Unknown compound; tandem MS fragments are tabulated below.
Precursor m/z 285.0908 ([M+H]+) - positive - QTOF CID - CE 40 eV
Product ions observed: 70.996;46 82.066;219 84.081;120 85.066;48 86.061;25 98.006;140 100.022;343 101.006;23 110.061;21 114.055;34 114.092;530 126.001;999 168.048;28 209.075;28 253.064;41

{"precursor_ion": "C12H17N2O4S+", "fragments": "126.001 C5H4NOS+, 114.092 C6H12NO+, 100.022 C4H6NS+", "formula": "C12H16N2O4S", "smiles": "COCC1(C(=O)O)CCCN1C(=O)c1scnc1C"}
